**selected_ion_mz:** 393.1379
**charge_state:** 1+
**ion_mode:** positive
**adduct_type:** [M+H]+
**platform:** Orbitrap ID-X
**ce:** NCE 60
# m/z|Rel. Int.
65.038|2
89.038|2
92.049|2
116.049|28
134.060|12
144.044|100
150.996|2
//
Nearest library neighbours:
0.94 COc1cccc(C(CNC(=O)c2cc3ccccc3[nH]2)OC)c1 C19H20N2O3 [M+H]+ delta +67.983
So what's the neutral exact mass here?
392.1307
Give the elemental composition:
C21H20N4O2S
Precursor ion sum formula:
C21H21N4O2S+
Fragment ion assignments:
144.044 C9H6NO+; 134.060 C8H8NO+; 116.049 C8H6N+
Product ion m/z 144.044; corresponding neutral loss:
C12H15N3OS
Which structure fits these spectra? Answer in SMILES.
O=C(c1cc2ccccn2c1)N1CCCC(Cc2nc(-c3ccsc3)no2)C1
